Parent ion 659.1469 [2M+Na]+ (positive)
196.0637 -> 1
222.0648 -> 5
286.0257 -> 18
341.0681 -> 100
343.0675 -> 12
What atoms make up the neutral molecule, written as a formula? C14H14N4O3S. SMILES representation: C#CCNC(=O)c1ccccc1NS(=O)(=O)c1cn(C)cn1. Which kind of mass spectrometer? Bruker timsTOF Pro 2. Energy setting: 40 eV. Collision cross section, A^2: 240.1.
